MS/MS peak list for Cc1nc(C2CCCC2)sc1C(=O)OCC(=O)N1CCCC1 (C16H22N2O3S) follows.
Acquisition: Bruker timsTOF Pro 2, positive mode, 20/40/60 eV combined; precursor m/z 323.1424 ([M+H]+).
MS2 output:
70.065 2 C4H8N+
70.995 3
84.081 33 C5H10N+
96.081 3 C6H10N+
112.076 3 C6H10NO+
113.043 5
166.069 9 C9H12NS+
168.085 10 C9H14NS+
194.064 30 C10H12NOS+
212.074 2 C10H14NO2S+
323.143 100 C16H23N2O3S+
